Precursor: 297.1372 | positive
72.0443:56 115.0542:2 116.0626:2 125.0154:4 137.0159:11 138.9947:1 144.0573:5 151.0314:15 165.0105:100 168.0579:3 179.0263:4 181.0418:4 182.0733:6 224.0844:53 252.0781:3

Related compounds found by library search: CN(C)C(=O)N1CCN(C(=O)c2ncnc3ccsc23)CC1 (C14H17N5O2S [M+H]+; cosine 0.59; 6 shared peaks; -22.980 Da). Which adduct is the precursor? [M+H]+. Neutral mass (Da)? 296.1292. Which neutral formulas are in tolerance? C15H21ClN2O2 (+2.6 ppm), C11H14F2N8 (-3.5 ppm), C13H17FN4O3 (+4.9 ppm), C18H17FN2O (-8.7 ppm); 29 CHNOPSFCl formulas within 10 ppm. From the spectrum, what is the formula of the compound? C15H21ClN2O2. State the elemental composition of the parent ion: C15H22ClN2O2+. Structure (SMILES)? CN(C)C(=O)CC(CC(=O)N(C)C)c1ccc(Cl)cc1. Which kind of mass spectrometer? Bruker timsTOF Pro 2. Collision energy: 40 eV. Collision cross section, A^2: 166.5.
